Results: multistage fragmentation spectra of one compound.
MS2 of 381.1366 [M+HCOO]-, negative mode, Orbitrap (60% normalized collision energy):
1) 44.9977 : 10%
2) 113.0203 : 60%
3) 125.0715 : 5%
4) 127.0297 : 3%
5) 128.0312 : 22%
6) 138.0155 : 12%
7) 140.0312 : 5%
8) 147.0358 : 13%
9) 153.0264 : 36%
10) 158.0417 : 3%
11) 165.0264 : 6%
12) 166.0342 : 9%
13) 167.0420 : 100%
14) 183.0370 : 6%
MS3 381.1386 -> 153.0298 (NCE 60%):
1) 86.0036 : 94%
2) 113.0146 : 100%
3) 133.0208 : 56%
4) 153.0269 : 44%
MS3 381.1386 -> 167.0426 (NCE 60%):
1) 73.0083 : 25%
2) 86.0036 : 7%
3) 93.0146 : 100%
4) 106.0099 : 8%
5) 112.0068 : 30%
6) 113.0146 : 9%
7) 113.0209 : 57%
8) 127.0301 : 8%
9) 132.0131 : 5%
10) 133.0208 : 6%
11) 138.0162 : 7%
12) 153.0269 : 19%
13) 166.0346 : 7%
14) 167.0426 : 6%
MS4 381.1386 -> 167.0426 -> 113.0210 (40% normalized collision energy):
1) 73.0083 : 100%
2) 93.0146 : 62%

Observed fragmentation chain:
C17H19F2N4O4- -(C9H14N2O4)-> C8H5F2N2- -(C2H2N2)-> C6H3F2-
Question: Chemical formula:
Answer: C16H18F2N4O2
Question: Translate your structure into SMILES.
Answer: CC(=O)N1CCC(NC(=O)Cn2cnc3cc(F)c(F)cc32)CC1
